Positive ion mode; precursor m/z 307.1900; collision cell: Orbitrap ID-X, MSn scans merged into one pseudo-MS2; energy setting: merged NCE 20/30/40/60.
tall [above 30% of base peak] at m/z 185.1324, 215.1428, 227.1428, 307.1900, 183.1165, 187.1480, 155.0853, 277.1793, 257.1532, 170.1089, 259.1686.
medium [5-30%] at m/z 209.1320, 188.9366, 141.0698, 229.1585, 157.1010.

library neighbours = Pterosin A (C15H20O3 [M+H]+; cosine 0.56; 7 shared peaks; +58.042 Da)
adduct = [M+H]+
neutral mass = 306.1831
formula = C18H26O4
smiles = COC(=O)CCC1(C)C(C)=CC(=O)C23COCC2CCCC13
